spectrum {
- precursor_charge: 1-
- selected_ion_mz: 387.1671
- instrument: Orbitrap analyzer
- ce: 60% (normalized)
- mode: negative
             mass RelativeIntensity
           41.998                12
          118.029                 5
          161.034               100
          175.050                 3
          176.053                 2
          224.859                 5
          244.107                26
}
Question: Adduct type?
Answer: [M-H]-
Question: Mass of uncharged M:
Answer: 388.1747
Question: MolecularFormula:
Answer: C19H24N4O5
Question: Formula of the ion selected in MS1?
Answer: C19H23N4O5-
Question: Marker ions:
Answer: 41.998 = cyanate
Question: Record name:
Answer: ethyl 2-(4-(2,4-dioxo-1,2-dihydroquinazolin-3(4H)-yl)piperidine-1-carboxamido)propanoate
Question: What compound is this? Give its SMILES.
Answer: C(=O)(NC(C)C(=O)OCC)N1CCC(n2c(=O)[nH]c3ccccc3c2=O)CC1
